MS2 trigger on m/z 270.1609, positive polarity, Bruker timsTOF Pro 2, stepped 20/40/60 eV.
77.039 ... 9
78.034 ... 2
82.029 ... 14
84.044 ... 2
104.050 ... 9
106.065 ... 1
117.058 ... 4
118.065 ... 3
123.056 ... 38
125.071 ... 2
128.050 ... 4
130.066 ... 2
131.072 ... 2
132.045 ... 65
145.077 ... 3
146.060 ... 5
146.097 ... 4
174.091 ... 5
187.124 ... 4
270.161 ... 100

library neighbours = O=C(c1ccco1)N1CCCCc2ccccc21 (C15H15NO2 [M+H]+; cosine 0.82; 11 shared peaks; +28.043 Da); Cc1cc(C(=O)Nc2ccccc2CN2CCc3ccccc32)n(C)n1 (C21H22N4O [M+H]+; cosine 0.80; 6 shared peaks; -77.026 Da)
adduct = [M+H]+
candidate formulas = C16H19N3O (+3.0 ppm), C14H24NO2P (-3.1 ppm), C13H23N3OS (-9.5 ppm); 12 CHNOPSFCl formulas within 10 ppm
formula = C16H19N3O
groups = amide, benzene ring, pyrazole
name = 1-(1,3-dimethyl-1H-pyrazole-4-carbonyl)-2,3,4,5-tetrahydro-1H-1-benzazepine
smiles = c1c(C(=O)N2CCCCc3ccccc32)c(C)nn1C
